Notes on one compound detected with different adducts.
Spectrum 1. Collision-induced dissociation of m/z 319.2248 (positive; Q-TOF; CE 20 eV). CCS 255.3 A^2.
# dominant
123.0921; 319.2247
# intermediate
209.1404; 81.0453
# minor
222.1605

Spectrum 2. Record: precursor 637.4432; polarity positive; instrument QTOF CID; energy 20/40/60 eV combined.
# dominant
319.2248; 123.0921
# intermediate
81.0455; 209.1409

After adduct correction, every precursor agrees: 318.2175 from 319.2248 as [M+H]+, 318.2180 from 637.4432 as [2M+H]+.
Assigned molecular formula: C16H26N6O
Major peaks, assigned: from the [2M+H]+ precursor, 319.2248 C16H27N6O+, 209.1409 C10H17N4O+, 123.0921 C7H11N2+, 81.0455 C4H5N2+
Identify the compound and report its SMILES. CC(C)n1cncc1CN1CCCC(O)(Cc2nncn2C)C1
